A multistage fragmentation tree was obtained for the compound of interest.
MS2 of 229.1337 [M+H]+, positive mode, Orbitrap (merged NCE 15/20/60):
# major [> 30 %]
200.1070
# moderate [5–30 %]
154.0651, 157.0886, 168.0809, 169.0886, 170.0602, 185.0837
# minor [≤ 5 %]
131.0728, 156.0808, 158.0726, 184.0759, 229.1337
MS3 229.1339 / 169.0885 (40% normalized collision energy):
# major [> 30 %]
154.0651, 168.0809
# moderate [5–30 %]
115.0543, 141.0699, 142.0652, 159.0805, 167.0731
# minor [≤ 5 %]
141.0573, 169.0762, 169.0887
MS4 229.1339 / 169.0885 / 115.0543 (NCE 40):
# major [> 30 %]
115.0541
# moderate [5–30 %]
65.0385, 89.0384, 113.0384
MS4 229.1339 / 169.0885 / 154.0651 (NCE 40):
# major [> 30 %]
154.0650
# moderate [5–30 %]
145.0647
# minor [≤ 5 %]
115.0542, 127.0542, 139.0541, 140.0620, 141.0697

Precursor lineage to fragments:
C14H17N2O+, minus C2H6NO gives C12H11N+, minus CH3 gives C11H8N+
Which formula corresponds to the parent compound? C14H16N2O. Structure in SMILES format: [nH]1cc(C2=CCNCC2)c2cc(OC)ccc12.
